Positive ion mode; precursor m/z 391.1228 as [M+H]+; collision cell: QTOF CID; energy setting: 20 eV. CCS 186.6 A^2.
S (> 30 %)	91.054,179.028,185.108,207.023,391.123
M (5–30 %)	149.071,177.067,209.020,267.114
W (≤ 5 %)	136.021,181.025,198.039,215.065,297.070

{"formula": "C21H18N4O2S", "smiles": "O=C(CCc1nc(-c2ccsc2)no1)N(Cc1ccccc1)c1ccccn1"}
